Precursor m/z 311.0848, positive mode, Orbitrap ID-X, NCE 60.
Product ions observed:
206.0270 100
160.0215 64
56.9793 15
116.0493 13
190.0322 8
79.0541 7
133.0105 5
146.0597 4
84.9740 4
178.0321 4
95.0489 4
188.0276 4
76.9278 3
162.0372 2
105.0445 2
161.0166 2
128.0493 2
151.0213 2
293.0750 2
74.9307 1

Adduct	[M+H-H2O]+
Neutral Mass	328.0882
Formula	C17H16N2O3S
Smiles	CC(O)(CNC(=O)c1csc(-c2ccccc2)n1)c1ccco1
